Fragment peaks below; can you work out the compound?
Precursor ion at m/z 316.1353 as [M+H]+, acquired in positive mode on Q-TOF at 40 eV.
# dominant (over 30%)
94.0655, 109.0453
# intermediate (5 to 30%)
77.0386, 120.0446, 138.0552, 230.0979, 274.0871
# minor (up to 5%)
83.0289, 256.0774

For [M+H]+ the neutral molecule weighs 316.1353 - 1.0073 = 315.1280.
Accurate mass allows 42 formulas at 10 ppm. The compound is C18H18FNO3 (+3.0 ppm, 10 rings plus double bonds).
With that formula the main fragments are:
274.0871 C15H13FNO3+, loss of propene (C3H6)
230.0979 C14H13FNO+, loss of C4H6O2
138.0552 C7H8NO2+, loss of C11H11FO
120.0446 C7H6NO+, loss of C11H13FO2
109.0453 C7H6F+, loss of C11H13NO3; fluorobenzyl
94.0655 C6H8N+, loss of C12H11FO3
77.0386 C6H5+, loss of C12H14FNO3; phenyl
Interpreted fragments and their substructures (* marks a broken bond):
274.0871 *OC(=O)c1ccc(NC(=O)Cc2ccccc2F)cc1
230.0979 *c1ccc(NC(=O)Cc2ccccc2F)cc1
138.0552 *Nc1ccc(C(=O)O*)cc1
109.0453 *Cc1ccccc1F
Formula C18H18FNO3 - structure CC(C)OC(=O)c1ccc(NC(=O)Cc2ccccc2F)cc1.
